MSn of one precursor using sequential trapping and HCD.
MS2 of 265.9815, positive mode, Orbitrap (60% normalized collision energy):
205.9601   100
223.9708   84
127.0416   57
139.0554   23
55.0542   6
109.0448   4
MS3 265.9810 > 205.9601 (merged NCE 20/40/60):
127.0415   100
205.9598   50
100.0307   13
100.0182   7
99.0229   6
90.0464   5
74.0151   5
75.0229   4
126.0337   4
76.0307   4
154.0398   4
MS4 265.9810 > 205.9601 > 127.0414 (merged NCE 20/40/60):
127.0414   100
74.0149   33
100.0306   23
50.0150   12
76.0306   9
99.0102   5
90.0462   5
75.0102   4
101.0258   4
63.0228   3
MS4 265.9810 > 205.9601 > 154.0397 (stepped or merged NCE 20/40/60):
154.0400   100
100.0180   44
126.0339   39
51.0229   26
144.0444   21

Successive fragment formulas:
C11H9BrNO2+ -(C2H4O2)-> C9H5BrN+ -(Br)-> C9H5N+
ADDUCT	[M+H]+
FORMULA	C11H8BrNO2
SMILES	COC(=O)c1ccc2c(Br)cccc2n1
